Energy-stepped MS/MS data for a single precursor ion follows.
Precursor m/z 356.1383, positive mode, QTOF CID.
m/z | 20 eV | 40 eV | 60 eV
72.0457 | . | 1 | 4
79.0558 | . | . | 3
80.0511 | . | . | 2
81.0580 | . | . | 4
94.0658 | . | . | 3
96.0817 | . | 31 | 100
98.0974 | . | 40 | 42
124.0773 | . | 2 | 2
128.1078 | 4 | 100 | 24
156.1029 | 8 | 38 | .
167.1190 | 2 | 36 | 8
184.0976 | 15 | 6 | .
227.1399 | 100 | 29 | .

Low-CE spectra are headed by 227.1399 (C11H19N2O3+); high-CE spectra are headed by 96.0817 (C6H10N+).
ADDUCT: [M+H]+
FORMULA: C16H22ClN3O4
SMILES: C1CCCN(CC(=O)NCCOc2ncccc2Cl)C(=O)C1OC
